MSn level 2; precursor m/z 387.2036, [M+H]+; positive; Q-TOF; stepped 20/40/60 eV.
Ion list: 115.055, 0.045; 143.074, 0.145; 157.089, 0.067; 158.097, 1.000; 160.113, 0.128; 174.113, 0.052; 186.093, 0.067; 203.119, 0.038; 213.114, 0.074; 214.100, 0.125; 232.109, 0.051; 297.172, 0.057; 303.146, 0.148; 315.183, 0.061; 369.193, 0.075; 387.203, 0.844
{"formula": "C20H26N4O4", "smiles": "Cc1ccc(-n2nnc(CC(=O)N(CCC(=O)O)C3CCOCC3)c2C)cc1", "name": "3-{2-[5-methyl-1-(4-methylphenyl)-1H-1,2,3-triazol-4-yl]-N-(oxan-4-yl)acetamido}propanoic acid"}
